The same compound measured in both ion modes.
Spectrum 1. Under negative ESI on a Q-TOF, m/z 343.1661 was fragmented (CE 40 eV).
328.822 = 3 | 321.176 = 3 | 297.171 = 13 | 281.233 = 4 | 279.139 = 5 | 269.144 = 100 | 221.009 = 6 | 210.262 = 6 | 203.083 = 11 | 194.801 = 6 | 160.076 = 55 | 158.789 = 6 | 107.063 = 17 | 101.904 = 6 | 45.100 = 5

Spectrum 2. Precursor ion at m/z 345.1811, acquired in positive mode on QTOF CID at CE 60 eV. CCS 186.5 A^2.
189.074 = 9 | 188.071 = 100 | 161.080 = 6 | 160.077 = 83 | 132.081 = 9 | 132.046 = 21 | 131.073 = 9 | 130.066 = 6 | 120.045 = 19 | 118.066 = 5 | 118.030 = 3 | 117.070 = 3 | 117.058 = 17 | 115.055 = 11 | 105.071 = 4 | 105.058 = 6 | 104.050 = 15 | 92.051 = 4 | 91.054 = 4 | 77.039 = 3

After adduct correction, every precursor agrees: 344.1734 from 343.1661 as [M-H]-, 344.1738 from 345.1811 as [M+H]+.
- Proposed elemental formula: C19H24N2O4
- Assign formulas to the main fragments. from the [M+H]+ precursor, 188.071 C11H10NO2+; 160.077 C10H10NO+; 132.046 C8H6NO+; 120.045 C7H6NO+; 117.058 C8H7N+
- Which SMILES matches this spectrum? O=C(O)CCC1CCCCN1C(=O)c1ccc(N2CCCC2=O)cc1
- Molecule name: 3-{1-[4-(2-oxopyrrolidin-1-yl)benzoyl]piperidin-2-yl}propanoic acid
